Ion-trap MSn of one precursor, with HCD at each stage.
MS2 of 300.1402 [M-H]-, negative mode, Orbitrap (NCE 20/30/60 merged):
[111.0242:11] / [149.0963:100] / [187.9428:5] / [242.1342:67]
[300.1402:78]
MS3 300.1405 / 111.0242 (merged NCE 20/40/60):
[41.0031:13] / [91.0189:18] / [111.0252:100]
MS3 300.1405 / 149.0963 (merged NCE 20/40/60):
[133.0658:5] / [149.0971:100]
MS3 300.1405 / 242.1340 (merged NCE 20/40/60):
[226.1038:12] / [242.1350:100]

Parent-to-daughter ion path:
C18H19FNO2-, minus C8H6FNO gives C10H13O-
C18H19FNO2-, minus C2H2O2 gives C16H17FN-
1. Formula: C18H20FNO2
2. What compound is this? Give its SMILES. CC(C)(C)c1ccc(COC(=O)Nc2ccc(F)cc2)cc1
3. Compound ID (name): 4-tert-butylbenzyl 4-fluorophenylcarbamate
